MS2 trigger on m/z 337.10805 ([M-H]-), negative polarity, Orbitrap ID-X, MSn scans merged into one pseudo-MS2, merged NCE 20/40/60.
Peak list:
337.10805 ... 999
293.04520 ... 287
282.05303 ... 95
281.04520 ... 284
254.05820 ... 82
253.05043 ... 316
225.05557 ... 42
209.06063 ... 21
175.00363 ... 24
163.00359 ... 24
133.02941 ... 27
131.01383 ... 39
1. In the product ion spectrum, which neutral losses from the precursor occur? C4H8 (butene) to 281.04520
2. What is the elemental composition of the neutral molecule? C20H18O5
3. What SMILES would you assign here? c1(=O)c(-c2ccc(O)cc2)coc2cc(O)c(CC=C(C)C)c(O)c12
4. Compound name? Wighteone
5. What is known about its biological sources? Lupinus albus, Erythrina suberosa, among others
